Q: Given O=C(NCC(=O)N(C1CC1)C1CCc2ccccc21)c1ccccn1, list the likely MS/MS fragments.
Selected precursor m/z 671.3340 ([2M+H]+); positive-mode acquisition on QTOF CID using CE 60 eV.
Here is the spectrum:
**Moderate (5–30 %)** 163.051
**Intense (> 30 %)** 117.071,135.057
